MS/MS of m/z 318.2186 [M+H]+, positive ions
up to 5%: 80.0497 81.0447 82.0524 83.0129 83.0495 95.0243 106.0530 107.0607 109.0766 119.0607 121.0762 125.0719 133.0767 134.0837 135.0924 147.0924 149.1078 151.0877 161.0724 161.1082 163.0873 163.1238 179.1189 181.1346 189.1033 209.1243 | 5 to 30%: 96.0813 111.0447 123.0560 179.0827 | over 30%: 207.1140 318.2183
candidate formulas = C15H28FN3O3 (-0.5 ppm), C11H27N9S (+1.0 ppm), C18H27N3O2 (+3.1 ppm); 13 CHNOPSFCl formulas within 10 ppm
formula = C18H27N3O2
smiles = C1CN(C(=O)C2CCCOC2c2nccn2CC)CC(C)=C1C
instrument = Bruker timsTOF Pro 2
collision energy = 20/40/60 eV combined
ccs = 176.2
